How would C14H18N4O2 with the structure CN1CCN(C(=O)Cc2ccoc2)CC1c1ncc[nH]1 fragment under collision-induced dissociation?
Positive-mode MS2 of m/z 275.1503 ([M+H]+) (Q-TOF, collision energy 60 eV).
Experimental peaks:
ABUNDANT: [81.033 [C5H5O+] / 98.084 [C5H10N2+] / 70.065 [C4H8N+] / 99.092 [C5H11N2+] / 69.045 [C3H5N2+]]
LESS ABUNDANT: [177.103 [C10H13N2O+] / 84.067 [C4H8N2+] / 83.060 [C4H7N2+] / 97.076 [C5H9N2+] / 149.107 [C9H13N2+] / 109.028 [C6H5O2+]]
LOW ABUNDANCE: [82.064 [C5H8N+]]
CCS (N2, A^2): 156.9
